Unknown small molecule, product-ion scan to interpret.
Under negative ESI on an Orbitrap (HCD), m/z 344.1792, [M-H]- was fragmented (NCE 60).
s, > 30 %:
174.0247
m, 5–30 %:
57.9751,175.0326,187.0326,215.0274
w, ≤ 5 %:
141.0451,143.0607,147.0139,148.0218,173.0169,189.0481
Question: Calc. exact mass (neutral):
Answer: 345.1875
Question: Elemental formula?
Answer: C19H27N3OS
Question: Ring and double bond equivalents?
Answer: 8
Question: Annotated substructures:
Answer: amide; thioether; benzene ring; imidazole
Question: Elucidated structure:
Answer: CC(C)(C)CC(C)(C)NC(=O)CSc1ncc(-c2ccccc2)[nH]1
